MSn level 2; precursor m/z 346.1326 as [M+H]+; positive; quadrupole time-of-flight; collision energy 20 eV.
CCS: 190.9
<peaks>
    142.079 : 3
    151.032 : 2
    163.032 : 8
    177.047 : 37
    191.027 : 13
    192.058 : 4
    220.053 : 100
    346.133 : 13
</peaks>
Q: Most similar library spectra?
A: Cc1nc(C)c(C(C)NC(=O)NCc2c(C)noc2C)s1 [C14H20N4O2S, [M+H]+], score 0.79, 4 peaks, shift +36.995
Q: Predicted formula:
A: C18H20ClN3O2
Q: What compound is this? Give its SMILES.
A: CCc1onc(C)c1NC(=O)N1CC=C(c2cccc(Cl)c2)CC1
